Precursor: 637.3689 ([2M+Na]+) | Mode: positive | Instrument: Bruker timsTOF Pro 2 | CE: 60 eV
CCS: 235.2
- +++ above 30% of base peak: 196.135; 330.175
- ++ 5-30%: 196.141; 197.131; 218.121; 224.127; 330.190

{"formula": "C16H25N3O3", "smiles": "CCCc1noc(CN2C(C(=O)OC)CC3CCCCC32)n1"}
